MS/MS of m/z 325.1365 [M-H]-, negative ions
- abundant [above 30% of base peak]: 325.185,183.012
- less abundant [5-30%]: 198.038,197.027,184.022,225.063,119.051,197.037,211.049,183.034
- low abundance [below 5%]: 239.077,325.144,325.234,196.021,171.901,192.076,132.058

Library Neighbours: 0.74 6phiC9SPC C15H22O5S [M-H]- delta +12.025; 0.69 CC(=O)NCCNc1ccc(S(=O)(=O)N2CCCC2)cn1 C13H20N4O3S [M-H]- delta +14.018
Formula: C16H20F2N2O3
Precursor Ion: C16H19F2N2O3-
Fragments: 119.051 C5H8FO2-
Smiles: c1ccc2oc(C(C)NC(=O)N(CCO)CC(F)F)c(C)c2c1
Instrument: Bruker timsTOF Pro 2
Collision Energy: 40 eV
Ccs: 186.6
